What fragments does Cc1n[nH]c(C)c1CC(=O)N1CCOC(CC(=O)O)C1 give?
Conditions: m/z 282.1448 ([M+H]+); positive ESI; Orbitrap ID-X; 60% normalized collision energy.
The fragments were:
109.076  100 / 68.049  14 / 86.060  6 / 69.057  4 / 137.071  3 / 42.034  3
